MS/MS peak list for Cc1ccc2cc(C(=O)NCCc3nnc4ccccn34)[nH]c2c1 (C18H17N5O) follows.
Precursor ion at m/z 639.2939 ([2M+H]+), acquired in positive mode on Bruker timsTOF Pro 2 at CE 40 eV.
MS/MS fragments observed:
158.0628/0.10 163.0996/0.07 189.0750/0.09 320.1512/1.00
